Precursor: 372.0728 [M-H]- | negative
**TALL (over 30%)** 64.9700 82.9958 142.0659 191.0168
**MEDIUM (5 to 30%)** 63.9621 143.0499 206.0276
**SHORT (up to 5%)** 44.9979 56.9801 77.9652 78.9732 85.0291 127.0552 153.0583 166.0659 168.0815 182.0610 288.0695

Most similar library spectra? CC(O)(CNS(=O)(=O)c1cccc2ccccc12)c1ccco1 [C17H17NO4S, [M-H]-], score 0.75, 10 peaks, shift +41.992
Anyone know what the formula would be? C19H19NO3S2
Parent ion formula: C19H18NO3S2-
Name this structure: N-(2-cyclopropyl-2-hydroxy-2-(thiophen-2-yl)ethyl)naphthalene-1-sulfonamide
Structure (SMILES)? O=S(=O)(NCC(O)(c1cccs1)C1CC1)c1cccc2ccccc12
MS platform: Orbitrap ID-X
Collision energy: NCE 60
